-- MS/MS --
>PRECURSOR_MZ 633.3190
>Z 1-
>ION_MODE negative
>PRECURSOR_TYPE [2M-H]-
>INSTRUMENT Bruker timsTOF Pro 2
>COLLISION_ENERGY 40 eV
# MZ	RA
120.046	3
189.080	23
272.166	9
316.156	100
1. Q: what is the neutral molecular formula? C18H23NO4
2. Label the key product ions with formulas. 316.156 C18H22NO4-; 272.166 C17H22NO2-; 189.080 C11H11NO2-
3. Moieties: carboxylic acid; amide; benzene ring
4. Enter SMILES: C(=O)(O)C1(C(=O)NCc2ccc(OC3CCCCC3)cc2)CC1
